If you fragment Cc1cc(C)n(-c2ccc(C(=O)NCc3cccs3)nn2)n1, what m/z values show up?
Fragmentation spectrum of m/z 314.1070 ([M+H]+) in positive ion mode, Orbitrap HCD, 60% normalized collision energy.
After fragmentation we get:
over 30%:
97.0102
5 to 30%:
79.0286; 97.0756; 218.1036
up to 5%:
53.0383; 56.0128; 95.0599
